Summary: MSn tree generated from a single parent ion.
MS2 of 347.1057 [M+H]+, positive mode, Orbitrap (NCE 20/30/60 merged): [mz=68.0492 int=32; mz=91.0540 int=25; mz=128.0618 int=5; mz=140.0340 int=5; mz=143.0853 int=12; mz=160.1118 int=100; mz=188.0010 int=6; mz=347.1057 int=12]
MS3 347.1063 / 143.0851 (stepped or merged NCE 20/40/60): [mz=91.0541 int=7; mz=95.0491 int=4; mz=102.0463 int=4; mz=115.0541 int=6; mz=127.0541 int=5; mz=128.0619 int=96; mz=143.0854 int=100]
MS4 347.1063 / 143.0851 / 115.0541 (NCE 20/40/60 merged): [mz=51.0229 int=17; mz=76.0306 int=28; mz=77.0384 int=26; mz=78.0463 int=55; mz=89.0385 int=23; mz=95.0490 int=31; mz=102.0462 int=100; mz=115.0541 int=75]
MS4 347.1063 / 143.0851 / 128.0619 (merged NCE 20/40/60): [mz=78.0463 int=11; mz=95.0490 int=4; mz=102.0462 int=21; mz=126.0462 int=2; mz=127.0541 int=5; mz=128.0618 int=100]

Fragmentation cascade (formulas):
C17H19N2O4S+, minus C6H8N2O4S gives C11H11+, minus C2H4 gives C9H7+
C17H19N2O4S+, minus C6H8N2O4S gives C11H11+, minus CH3 gives C10H8+
Formula: C17H18N2O4S
Smiles: O=C(O)c1cncc(S(=O)(=O)N2CCC(Cc3ccccc3)C2)c1
